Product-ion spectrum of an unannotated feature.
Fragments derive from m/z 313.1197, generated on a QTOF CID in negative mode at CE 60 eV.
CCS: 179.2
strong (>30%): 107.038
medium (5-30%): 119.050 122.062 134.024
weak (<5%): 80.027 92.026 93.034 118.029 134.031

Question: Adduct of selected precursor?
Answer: [M-H]-
Question: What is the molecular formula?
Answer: C17H18N2O4
Question: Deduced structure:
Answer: COc1cccc(NC(=O)CNC(=O)c2ccccc2OC)c1
